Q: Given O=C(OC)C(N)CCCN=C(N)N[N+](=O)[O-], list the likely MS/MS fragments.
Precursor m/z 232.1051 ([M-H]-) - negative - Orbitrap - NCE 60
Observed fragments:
strong (>30%): 61.004 [HN2O2-] 67.030 [C3H3N2-] 85.999 [CN3O2-] 45.993 [NO2-] 41.014 [CHN2-]
medium (5-30%): 41.998 [CNO-] 40.006 [CN2-] 84.045 [C4H6NO-]
weak (<5%): 44.998 [CHO2-] 96.020 [C3H2N3O-]
